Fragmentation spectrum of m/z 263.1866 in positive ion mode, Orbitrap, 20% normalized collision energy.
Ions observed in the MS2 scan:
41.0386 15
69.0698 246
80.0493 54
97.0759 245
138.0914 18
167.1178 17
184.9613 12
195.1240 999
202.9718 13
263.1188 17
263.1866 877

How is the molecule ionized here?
[M+H]+
Composition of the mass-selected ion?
C14H23N4O+
m/z 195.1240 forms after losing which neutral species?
C5H8
Give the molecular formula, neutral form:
C14H22N4O
What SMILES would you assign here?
CC1CC(n2nnc3c2CN(C(=O)C(C)C)CC3)C1
